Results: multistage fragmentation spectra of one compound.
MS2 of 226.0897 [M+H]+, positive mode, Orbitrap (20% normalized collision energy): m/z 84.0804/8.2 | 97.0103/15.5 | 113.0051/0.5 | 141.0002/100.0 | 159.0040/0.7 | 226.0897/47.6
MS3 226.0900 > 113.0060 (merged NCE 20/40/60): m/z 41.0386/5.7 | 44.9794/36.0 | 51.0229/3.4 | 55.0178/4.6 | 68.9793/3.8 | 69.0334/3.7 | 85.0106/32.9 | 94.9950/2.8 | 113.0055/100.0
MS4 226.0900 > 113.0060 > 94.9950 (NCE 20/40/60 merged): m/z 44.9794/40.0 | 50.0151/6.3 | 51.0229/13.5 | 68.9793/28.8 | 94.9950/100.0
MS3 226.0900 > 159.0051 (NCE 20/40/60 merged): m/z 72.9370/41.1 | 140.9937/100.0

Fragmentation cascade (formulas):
C11H16NO2S+ -(C6H11NO)-> C5H5OS+ -(H2O)-> C5H3S+
{"formula": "C11H15NO2S", "smiles": "O=C(O)c1ccc(CN2CCCCC2)s1"}
